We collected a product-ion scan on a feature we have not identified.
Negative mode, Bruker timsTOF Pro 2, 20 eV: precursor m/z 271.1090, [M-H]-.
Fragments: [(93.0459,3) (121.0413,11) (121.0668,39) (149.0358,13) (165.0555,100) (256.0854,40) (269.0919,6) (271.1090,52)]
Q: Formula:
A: C15H16N2O3
Q: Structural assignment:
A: COC(C(=O)Nc1cnccc1CO)c1ccccc1
Q: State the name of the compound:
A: N-[4-(hydroxymethyl)pyridin-3-yl]-2-methoxy-2-phenylacetamide
